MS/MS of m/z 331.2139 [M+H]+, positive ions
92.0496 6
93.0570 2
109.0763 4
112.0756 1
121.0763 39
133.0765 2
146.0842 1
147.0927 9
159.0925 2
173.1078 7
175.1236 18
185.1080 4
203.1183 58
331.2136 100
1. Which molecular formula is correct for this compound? C18H26N4O2
2. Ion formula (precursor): C18H27N4O2+
3. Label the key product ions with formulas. 203.1183 C12H15N2O+; 185.1080 C12H13N2+; 175.1236 C11H15N2+; 173.1078 C11H13N2+; 147.0927 C9H11N2+; 121.0763 C7H9N2+; 109.0763 C6H9N2+; 92.0496 C6H6N+
4. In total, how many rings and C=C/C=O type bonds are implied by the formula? 8
5. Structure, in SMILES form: Cc1ccc(N2CCC(C(=O)N3CC(C)C(C(N)=O)C3)CC2)nc1
6. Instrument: Bruker timsTOF Pro 2
7. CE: 20/40/60 eV combined
8. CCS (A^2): 175.4
